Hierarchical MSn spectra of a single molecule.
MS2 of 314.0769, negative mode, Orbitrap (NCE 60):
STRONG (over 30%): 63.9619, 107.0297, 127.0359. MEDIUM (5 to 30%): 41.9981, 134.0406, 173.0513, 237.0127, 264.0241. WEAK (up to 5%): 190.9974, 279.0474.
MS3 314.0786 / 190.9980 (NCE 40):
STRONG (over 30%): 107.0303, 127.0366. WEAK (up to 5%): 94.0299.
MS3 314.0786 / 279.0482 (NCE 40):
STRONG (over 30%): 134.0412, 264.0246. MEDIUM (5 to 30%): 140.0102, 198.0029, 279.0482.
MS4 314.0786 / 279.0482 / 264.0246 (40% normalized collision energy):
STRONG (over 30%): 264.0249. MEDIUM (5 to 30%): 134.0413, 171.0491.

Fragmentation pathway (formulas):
C13H14F2N3O2S-, minus C6H9N3 gives C7H5F2O2S-
C13H14F2N3O2S-, minus CH4F gives C12H10FN3O2S-, minus CH3 gives C11H7FN3O2S-
Question: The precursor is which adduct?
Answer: [M-H]-
Question: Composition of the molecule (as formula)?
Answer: C13H15F2N3O2S
Question: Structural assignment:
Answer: CCc1nn(C)cc1NS(=O)(=O)c1cc(C)c(F)cc1F
Question: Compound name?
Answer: N-(3-ethyl-1-methyl-1H-pyrazol-4-yl)-2,4-difluoro-5-methylbenzene-1-sulfonamide
